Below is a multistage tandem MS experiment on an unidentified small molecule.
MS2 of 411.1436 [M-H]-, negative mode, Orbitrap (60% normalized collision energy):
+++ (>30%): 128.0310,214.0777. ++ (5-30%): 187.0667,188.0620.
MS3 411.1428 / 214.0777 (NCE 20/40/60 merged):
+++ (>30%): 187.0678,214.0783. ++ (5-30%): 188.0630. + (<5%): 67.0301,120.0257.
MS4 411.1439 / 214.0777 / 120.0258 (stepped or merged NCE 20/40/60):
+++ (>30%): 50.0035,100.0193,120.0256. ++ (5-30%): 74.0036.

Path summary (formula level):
C22H18F3N4O-, minus C10H9F2NO gives C12H9FN3-, minus C5H6N2 gives C7H3FN-
{"formula": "C22H19F3N4O", "smiles": "O=C(Nc1cc(F)cc(F)c1)C1CCCN(c2ccnc(-c3ccc(F)cc3)n2)C1", "name": "N-(3,5-difluorophenyl)-1-[2-(4-fluorophenyl)pyrimidin-4-yl]piperidine-3-carboxamide"}
